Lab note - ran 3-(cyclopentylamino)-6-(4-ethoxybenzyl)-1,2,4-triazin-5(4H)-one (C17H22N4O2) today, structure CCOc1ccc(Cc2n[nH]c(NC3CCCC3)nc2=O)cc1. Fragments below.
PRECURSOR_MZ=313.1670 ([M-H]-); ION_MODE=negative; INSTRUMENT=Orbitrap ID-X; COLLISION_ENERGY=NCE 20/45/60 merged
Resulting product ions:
(41.9981, 7); (66.0093, 3); (94.0042, 3); (109.0767, 8); (131.0372, 10); (145.0289, 2); (145.0404, 6); (215.0571, 14); (245.1047, 6); (283.1198, 7); (284.1283, 31); (313.1670, 100)
